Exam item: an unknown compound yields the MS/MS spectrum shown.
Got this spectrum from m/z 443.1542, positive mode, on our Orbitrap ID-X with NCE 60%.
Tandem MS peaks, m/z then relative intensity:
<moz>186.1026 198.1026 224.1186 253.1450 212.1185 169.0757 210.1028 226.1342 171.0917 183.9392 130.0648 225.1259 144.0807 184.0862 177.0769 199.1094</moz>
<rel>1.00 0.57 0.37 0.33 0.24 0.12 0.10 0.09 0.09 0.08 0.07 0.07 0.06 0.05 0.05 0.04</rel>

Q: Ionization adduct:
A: [M+H]+
Q: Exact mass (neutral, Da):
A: 442.1475
Q: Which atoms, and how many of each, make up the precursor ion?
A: C22H24FN4O3S+
Q: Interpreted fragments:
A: 224.1186 C14H14N3+, 198.1026 C12H12N3+, 186.1026 C11H12N3+
Q: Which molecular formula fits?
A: C22H23FN4O3S
Q: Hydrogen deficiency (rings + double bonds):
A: 13
Q: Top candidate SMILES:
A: COc1ccc(F)cc1S(=O)(=O)N1CCN(c2ccc(-c3ccccc3C)nn2)CC1
